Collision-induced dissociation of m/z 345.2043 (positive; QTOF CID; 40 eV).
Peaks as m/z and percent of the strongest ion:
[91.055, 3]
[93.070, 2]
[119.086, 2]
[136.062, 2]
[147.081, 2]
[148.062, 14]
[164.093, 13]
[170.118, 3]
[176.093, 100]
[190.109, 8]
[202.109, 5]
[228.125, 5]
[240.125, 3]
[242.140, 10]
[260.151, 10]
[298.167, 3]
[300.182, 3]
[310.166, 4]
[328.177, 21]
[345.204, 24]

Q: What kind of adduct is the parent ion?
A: [M+H]+
Q: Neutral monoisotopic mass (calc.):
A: 344.1961
Q: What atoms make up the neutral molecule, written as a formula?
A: C17H24N6O2
Q: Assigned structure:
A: CCn1cnc2c(N3CCC(C4OCCC4C(N)=O)CC3)ncnc21
Q: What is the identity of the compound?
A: (2R,3S)-2-[1-(9-ethyl-9H-purin-6-yl)piperidin-4-yl]oxolane-3-carboxamide
